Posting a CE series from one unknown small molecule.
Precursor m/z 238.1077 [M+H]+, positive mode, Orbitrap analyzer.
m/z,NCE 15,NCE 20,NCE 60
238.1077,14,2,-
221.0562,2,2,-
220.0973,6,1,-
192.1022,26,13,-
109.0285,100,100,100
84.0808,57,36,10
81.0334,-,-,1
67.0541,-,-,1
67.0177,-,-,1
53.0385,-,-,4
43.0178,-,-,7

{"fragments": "192.1022 C11H14NO2+; 109.0285 C6H5O2+; 84.0808 C5H10N+", "formula": "C12H15NO4", "smiles": "Cc1occc1C(=O)NC1(C(=O)O)CCCC1"}
